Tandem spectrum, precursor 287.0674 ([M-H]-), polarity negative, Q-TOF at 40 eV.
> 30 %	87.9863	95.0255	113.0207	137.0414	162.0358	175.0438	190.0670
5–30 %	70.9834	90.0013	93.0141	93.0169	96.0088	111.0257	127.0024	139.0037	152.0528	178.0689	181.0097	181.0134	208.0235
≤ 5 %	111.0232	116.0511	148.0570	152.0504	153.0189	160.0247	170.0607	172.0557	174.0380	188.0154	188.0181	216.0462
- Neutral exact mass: 288.0744
- Give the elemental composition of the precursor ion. C12H13F2N2O2S-
- Fragment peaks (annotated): 162.0358 C9H5FNO-, 113.0207 C6H3F2-, 87.9863 C2H2NOS-
- Composition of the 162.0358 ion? C9H5FNO-
- Which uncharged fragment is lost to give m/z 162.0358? C3H8FNOS
- What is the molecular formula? C12H14F2N2O2S
- What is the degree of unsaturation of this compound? 6
- Which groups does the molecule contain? amide; thioether; benzene ring; aryl fluoride
- Any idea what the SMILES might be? CC(NC(=O)CSCC(N)=O)c1ccc(F)cc1F
